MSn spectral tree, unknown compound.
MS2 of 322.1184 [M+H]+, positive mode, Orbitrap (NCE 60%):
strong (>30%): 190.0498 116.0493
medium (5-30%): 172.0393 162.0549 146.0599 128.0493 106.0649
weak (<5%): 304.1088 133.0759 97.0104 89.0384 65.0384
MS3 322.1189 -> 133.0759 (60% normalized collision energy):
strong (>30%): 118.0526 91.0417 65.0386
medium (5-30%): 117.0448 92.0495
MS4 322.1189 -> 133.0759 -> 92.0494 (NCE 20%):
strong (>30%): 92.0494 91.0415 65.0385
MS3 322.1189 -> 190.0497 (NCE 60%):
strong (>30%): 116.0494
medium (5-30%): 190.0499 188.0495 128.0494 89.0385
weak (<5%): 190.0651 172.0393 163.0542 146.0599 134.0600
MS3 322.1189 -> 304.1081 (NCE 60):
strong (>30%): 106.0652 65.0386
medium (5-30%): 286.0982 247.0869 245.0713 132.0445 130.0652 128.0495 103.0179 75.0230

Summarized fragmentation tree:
C18H16N3O3+ -(C10H7NO3)-> C8H9N2+ -(C2H3N)-> C6H6N+
C18H16N3O3+ -(H2O)-> C18H14N3O2+
Assigned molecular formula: C18H15N3O3
Top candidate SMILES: C(=O)(Nc1cccc(C(=O)NC)c1)c1cc2ccccc2[nH]c1=O
